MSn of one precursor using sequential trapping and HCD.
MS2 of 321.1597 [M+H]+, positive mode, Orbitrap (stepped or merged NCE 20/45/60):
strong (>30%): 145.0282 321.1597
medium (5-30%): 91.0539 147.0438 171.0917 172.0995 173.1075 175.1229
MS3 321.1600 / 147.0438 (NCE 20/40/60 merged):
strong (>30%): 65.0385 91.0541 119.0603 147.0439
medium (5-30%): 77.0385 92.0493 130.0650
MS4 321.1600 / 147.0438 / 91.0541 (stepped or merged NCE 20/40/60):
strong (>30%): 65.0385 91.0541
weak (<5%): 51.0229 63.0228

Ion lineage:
C20H21N2O2+, minus C11H14N2 gives C9H7O2+, minus C2O2 gives C7H7+
Composition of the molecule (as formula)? C20H20N2O2
Please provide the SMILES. O=C(Nc1ccccc1N1CCCCC1)c1cc2ccccc2o1
